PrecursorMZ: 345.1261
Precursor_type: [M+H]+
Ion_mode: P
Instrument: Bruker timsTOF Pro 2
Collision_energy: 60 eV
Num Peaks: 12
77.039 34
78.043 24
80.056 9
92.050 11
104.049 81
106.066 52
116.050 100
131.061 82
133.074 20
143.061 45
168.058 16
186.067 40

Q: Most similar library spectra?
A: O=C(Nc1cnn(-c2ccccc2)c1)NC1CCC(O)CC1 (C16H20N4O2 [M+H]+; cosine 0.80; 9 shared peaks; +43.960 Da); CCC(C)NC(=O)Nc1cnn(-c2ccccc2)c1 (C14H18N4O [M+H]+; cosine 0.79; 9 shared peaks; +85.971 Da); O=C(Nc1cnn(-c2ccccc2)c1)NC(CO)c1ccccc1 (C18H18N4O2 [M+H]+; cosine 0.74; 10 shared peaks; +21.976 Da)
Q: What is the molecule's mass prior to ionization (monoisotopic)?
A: 344.1195
Q: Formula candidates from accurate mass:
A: C18H20N2O3S (-1.9 ppm), C18H23ClF2S (+3.2 ppm), C10H25ClN6OS2 (-9.2 ppm); 84 CHNOPSFCl formulas within 10 ppm
Q: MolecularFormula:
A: C18H20N2O3S
Q: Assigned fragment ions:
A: 116.050 C8H6N+, 106.066 C7H8N+, 104.049 C7H6N+, 92.050 C6H6N+, 77.039 C6H5+
Q: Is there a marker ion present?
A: 77.039 = phenyl
Q: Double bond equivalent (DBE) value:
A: 10
Q: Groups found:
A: amide, thioether, benzene ring, furan
Q: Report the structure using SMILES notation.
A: Cc1ccc(NC(=O)C2CSCN2C(=O)c2occc2C)c(C)c1
Q: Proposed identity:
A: N-(2,4-dimethylphenyl)-3-(3-methylfuran-2-carbonyl)-1,3-thiazolidine-4-carboxamide
